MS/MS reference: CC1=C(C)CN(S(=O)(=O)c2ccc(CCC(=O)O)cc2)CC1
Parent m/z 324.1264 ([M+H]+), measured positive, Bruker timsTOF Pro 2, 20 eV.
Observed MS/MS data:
large [over 30%]: 213.022 [C9H9O4S+], 242.049 [C10H12NO4S+] | medium [5 to 30%]: 177.067 | small [up to 5%]: 95.086 [C7H11+], 149.060 [C9H9O2+], 324.126 [C16H22NO4S+]
